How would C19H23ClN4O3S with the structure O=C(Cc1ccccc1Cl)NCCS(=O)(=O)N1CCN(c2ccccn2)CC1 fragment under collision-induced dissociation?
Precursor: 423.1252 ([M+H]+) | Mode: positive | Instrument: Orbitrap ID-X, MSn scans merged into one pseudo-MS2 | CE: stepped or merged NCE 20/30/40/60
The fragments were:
- 423.1241,92.0
- 260.0142,64.7
- 196.0523,24.9
- 164.1181,83.6
- 125.0150,100.0
- 121.0759,75.3
- 96.0443,30.1
- 95.0601,23.6
